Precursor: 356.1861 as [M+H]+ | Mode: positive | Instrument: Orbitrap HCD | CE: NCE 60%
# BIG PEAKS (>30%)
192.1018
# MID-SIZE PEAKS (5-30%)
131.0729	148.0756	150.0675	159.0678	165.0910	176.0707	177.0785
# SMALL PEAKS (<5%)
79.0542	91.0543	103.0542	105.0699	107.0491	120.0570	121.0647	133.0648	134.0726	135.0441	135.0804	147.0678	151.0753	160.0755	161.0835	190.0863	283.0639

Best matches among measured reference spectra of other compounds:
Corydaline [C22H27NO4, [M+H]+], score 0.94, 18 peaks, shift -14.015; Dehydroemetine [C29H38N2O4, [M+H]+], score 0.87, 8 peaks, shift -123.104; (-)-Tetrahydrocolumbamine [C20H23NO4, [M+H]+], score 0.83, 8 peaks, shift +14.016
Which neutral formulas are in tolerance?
C13H27ClFN5O3 (+0.5 ppm), C21H25NO4 (+1.3 ppm), C18H26FNO5 (-1.9 ppm), C16H25F4NO3 (+5.0 ppm); 18 CHNOPSFCl formulas within 5 ppm
Neutral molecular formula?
C21H25NO4
Interpreted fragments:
192.1018 C11H14NO2+, 177.0785 C10H11NO2+, 176.0707 C10H10NO2+, 150.0675 C9H10O2+, 148.0756 C9H10NO+
Total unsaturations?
10
Q: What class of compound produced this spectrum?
Protoberberine alkaloids and derivatives
Structure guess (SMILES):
C1c2ccc(OC)c(OC)c2CN2CCc3cc(OC)c(OC)cc3C12
Identify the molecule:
Rotundine
Source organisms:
Corydalis cava, Stephania venosa, Corydalis yanhusuo, Corydalis pallida and others
